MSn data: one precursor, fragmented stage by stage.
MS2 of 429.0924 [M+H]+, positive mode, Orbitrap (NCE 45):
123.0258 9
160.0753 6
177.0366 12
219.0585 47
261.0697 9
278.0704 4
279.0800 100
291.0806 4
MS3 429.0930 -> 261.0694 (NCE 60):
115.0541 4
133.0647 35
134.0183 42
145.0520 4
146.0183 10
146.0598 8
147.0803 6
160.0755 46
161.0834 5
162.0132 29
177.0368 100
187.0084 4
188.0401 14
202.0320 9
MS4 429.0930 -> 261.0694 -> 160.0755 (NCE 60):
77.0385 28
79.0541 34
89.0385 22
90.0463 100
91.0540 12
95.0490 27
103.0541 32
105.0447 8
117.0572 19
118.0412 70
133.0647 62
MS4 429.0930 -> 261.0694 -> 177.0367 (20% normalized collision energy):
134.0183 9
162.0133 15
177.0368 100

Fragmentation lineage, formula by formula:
C21H21N2O4S2+ -(C8H8O2S)-> C13H13N2O2S+
{"formula": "C21H20N2O4S2", "smiles": "c1(CCC(=O)O)sc(NC(=O)CSc2ccccc2)nc1-c1ccc(OC)cc1"}
